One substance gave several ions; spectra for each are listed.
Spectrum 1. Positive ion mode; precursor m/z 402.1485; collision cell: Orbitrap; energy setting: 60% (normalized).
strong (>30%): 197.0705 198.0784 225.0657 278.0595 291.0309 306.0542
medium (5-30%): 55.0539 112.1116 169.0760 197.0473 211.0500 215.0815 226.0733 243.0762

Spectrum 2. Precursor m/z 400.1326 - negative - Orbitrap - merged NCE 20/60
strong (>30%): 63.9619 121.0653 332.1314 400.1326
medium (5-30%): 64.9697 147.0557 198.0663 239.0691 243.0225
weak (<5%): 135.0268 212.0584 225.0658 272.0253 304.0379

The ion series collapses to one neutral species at 401.1412 from 402.1485 as [M+H]+, 401.1399 from 400.1326 as [M-H]-.
Question: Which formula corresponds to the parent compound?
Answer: C20H23N3O4S
Question: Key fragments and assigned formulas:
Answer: from the [M-H]- precursor, 272.0253 C13H8N2O3S-; 243.0225 C12H7N2O2S-; 225.0658 C13H9N2O2-; 64.9697 HO2S-; 63.9619 O2S-
Question: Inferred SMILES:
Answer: CN1C(=O)c2cc(S(=O)(=O)NC3CCCCCC3)ccc2Oc2cccnc21
